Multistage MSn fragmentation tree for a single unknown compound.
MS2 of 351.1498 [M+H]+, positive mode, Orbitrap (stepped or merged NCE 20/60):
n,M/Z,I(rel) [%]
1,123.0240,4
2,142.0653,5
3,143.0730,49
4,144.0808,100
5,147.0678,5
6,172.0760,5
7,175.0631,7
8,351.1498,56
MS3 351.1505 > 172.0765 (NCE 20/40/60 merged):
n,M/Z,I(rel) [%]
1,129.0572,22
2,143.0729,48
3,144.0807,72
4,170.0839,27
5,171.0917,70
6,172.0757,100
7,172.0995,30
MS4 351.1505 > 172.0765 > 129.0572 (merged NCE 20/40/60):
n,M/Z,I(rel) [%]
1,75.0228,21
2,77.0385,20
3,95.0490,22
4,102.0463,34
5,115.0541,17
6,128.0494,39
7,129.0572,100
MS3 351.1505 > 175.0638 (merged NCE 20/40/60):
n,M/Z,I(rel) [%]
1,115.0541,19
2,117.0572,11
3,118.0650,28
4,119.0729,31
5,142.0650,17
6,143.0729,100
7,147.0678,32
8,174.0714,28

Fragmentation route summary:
C21H20FN2O2+ -(C11H11FN)-> C10H9NO2+
Suggest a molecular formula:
C21H19FN2O2
What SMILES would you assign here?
Cc1cc(C(=O)N2CCC(O)(c3ccc(F)cc3)C2)c2ccccc2n1
